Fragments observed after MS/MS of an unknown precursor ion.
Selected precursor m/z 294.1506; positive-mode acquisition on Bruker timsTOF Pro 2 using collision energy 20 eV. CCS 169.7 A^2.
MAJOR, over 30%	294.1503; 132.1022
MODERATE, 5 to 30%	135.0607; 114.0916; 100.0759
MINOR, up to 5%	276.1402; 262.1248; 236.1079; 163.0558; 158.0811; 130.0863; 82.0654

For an [M+H]+ ion, the uncharged species has mass 294.1506 - 1.0073 = 293.1433 Da.
My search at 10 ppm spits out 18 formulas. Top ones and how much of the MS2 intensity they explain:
C16H20FNO3 +2.1 ppm, 98%
C19H19NO2 +6.0 ppm, 86%
C9H17F2N7O2 +7.3 ppm, 89%
C11H23N3O4S +8.2 ppm, 86%
Going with C16H20FNO3 here - most fragments fit it, +2.1 ppm off, RDBE 7.
Sub-formulas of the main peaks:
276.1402 C16H19FNO2+, loss of water (H2O)
163.0558 C10H8FO+, loss of C6H13NO2
135.0607 C9H8F+, loss of C7H13NO3
132.1022 C6H14NO2+, loss of C10H7FO
114.0916 C6H12NO+, loss of C10H9FO2
100.0759 C5H10NO+, loss of C11H11FO2
82.0654 C5H8N+, loss of C11H13FO3
Structural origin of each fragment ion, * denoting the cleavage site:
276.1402 *CC1CC(OC)CN1C(=O)CC=Cc1ccccc1F
163.0558 *C(=O)CC=Cc1ccccc1F
135.0607 *CC=Cc1ccccc1F
132.1022 *N1CC(OC)CC1CO
Everything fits COC1CC(CO)N(C(=O)CC=Cc2ccccc2F)C1, a C16H20FNO3 molecule.
